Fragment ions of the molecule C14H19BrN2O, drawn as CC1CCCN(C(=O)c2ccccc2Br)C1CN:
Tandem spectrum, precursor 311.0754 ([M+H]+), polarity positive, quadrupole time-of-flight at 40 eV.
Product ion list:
| m/z | rel. int. | ion |
|---|---|---|
| 67.0546 | 4 | C5H7+ |
| 83.0857 | 3 | C6H11+ |
| 95.0859 | 13 | C7H11+ |
| 112.1122 | 14 | C7H14N+ |
| 154.9503 | 13 | C6H4Br+ |
| 168.9659 | 2 |  |
| 182.9448 | 100 | C7H4BrO+ |
| 294.0491 | 22 | C14H17BrNO+ |
CCS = 161.4
